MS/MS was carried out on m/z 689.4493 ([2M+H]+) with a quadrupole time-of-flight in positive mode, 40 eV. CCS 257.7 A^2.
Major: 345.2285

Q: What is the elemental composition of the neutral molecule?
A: C19H28N4O2
Q: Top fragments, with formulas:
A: 345.2285 C19H29N4O2+
